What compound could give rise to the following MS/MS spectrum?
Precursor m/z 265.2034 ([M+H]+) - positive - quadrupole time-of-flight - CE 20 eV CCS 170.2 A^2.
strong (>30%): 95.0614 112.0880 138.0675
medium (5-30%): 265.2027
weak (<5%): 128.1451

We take [M+H]+, so the intact neutral weighs 265.2034 - 1.0073 = 264.1961 Da.
Entry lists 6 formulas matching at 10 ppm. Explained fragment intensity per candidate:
C11H25FN4O2 -0.1 ppm, 64%
C12H29N2O2P -2.0 ppm, 100%
C14H24N4O +4.2 ppm, 100%
Result: C14H24N4O (+4.2 ppm, RDBE 5). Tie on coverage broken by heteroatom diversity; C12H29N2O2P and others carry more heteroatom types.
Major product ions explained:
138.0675 C6H8N3O+, loss of C8H17N
112.0880 C5H10N3+, loss of C9H15NO
95.0614 C5H7N2+, loss of C9H18N2O
Spectrum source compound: CC(NC(=O)NCc1nccn1C)C1CCCCC1, C14H24N4O.
